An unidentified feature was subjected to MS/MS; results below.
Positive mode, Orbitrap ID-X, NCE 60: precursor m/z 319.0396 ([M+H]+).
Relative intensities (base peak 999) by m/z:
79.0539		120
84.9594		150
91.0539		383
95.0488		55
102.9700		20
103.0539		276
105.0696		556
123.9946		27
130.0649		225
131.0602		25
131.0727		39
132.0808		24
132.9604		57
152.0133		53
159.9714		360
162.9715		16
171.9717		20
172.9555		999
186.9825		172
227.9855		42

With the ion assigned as [M+H]+, the free molecule has mass 319.0396 - 1.0073 = 318.0323.
Even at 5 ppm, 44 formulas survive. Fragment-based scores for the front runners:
C6H10Cl2F2N8O +0.2 ppm, 95%
C15H12ClN2O2P -0.5 ppm, 95%
C16H12Cl2N2O -1.1 ppm, 95%
Result: C16H12Cl2N2O (-1.1 ppm, RDBE 11). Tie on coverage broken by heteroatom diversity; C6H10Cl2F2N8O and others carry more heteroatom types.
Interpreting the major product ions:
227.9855 C9H6Cl2N2O+, loss of C7H7
186.9825 C7H5Cl2N2+, loss of C9H8O
105.0696 C8H9+, loss of C8H4Cl2N2O
103.0539 C8H7+, loss of C8H6Cl2N2O
91.0539 C7H7+, loss of C9H6Cl2N2O; benzyl/tropylium
79.0539 C6H7+, loss of C10H6Cl2N2O
Matched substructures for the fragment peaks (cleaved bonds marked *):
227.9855 *Cc1nnc(-c2ccc(Cl)cc2Cl)o1
105.0696 *CCc1ccccc1
103.0539 *CCc1ccccc1
91.0539 *Cc1ccccc1
Final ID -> Clc1ccc(-c2nnc(CCc3ccccc3)o2)c(Cl)c1 | C16H12Cl2N2O
